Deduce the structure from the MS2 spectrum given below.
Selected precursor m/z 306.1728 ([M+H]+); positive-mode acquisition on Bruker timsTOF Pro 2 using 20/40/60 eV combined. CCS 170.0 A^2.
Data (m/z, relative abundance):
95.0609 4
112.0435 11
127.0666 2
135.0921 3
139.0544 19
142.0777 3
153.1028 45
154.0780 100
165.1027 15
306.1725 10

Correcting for [M+H]+, the parent compound comes out at 306.1728 - 1.0073 = 305.1655 Da.
18 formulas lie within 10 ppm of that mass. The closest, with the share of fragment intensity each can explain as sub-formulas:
C15H20FN5O +1.1 ppm, 100%
C18H19N5 +4.8 ppm, 94%
C15H23N5S -6.2 ppm, 94%
C10H23N7O2S +7.0 ppm, 100%
Candidates C15H20FN5O and C10H23N7O2S share identical fragment coverage; final call C15H20FN5O (+1.1 ppm, RDBE 8).
MS2 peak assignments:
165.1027 C9H13N2O+, loss of C6H8FN3
154.0780 C7H9FN3+, loss of C8H12N2O
153.1028 C8H13N2O+, loss of C7H8FN3
135.0921 C8H11N2+, loss of C7H10FN3O
112.0435 C5H5FN2+, loss of C10H16N3O
95.0609 C5H7N2+, loss of C10H14FN3O
Verdict: CCc1ncnc(NCC2CCOC2c2cnn(C)c2)c1F (formula C15H20FN5O).
Isomers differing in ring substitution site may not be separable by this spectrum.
